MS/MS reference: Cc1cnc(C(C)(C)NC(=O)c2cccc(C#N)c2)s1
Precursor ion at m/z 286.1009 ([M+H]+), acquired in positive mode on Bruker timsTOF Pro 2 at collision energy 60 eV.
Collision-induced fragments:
73.011	41
85.011	5
100.022	37	C4H6NS+
102.035	8	C7H4N+
112.022	16
124.022	6	C6H6NS+
130.029	2	C8H4NO+
140.054	100	C7H10NS+
